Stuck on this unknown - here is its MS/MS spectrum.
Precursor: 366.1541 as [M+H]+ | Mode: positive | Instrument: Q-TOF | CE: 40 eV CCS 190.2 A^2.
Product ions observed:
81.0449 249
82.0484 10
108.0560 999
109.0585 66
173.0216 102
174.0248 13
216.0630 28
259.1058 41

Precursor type [M+H]+; M(neutral) = 366.1541 - 1.0073 = 365.1468 Da.
71 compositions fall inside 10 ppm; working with C17H18F3N5O (+1.3 ppm; RDBE 10).
Sub-formulas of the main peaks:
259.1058 C12H14F3N2O+, loss of C5H5N3
173.0216 C8H4F3O+, loss of C9H15N5
108.0560 C5H6N3+, loss of C12H13F3N2O
81.0449 C4H5N2+, loss of C13H14F3N3O
Record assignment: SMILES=Nc1cnc(CN2CCN(C(=O)c3cccc(C(F)(F)F)c3)CC2)cn1; formula=C17H18F3N5O
